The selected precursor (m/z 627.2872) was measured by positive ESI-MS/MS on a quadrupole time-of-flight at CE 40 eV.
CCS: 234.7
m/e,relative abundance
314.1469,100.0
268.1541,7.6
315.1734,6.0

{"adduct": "[2M+H]+", "formula": "C15H18F3N3O", "precursor_ion": "C30H37F6N6O2+", "fragments": "314.1469 C15H19F3N3O+"}
